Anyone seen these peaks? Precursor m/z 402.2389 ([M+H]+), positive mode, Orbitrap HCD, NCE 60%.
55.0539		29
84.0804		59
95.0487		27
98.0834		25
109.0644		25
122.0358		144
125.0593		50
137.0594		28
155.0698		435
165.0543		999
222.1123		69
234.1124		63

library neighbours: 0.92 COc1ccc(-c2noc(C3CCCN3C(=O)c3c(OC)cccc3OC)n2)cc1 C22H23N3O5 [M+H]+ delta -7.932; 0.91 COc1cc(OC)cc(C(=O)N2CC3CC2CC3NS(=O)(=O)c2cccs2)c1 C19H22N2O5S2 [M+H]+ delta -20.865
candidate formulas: C22H31N3O4 (+0.4 ppm), C25H30F3N (-3.5 ppm), C12H32FN9O3S (-4.1 ppm); 30 CHNOPSFCl formulas within 5 ppm
formula: C22H31N3O4
precursor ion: C22H32N3O4+
fragments: 234.1124 C13H16NO3+; 222.1123 C12H16NO3+; 165.0543 C9H9O3+; 125.0593 C7H9O2+; 84.0804 C5H10N+
rdbe: 9
groups: amide, lactam, methoxy, tertiary amine, benzene ring
smiles: COc1cc(OC)cc(C(=O)N2CCCN(C3CCN(CC4CC4)C3=O)CC2)c1
name: 1-(CYCLOPROPYLMETHYL)-3-[4-(3,5-DIMETHOXYBENZOYL)-1,4-DIAZEPAN-1-YL]PYRROLIDIN-2-ONE
